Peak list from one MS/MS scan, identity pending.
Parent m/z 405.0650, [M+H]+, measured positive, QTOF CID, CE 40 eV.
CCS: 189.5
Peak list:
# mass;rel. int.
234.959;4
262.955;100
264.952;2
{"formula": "C17H16ClF3N2O2S", "groups": "amide; benzene ring; piperidine; thiophene; trifluoromethyl; aryl chloride", "smiles": "NC(=O)CC1CCN(C(=O)c2sc3cc(C(F)(F)F)ccc3c2Cl)CC1"}
